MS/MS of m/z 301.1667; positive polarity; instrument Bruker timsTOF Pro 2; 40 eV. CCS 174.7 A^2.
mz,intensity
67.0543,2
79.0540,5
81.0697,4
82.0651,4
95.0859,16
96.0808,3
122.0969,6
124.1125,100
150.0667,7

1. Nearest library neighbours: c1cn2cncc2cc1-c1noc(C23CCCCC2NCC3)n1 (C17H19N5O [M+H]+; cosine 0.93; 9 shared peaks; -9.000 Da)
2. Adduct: [M+H]+
3. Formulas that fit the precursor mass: C16H20N4O2 (+2.7 ppm), C15H25ClN2O2 (-3.4 ppm), C8H24N6O4S (+4.8 ppm), C9H17FN10O (+7.8 ppm); 25 CHNOPSFCl formulas within 10 ppm
4. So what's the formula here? C16H20N4O2
5. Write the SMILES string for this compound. COc1cnccc1-c1noc(C23CCCCC2NCC3)n1
